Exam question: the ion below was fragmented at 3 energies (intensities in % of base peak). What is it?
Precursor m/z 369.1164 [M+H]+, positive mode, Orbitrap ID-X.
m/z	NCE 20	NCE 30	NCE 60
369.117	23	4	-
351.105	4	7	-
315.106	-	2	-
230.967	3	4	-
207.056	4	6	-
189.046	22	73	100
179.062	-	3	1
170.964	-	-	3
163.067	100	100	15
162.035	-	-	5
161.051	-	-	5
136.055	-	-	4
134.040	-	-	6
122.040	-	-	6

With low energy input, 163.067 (C9H8FN2+) is the prominent product ion; with high energy input, 189.046 (C10H6FN2O+) is.
Q: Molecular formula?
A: C19H14F2N4O2
Q: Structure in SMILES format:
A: C=CC(=O)Nc1cc(NC(=O)c2cnn(-c3ccccc3F)c2)ccc1F
